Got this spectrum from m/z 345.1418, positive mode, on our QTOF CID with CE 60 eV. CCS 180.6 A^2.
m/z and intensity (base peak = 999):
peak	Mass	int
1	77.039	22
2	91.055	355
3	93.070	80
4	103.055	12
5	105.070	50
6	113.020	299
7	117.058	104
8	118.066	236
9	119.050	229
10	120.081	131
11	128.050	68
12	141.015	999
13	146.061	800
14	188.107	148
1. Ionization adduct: [M+H]+
2. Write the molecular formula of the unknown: C19H18F2N2O2
3. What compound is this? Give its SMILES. O=C(NCCCC(=O)N1Cc2ccccc2C1)c1c(F)cccc1F
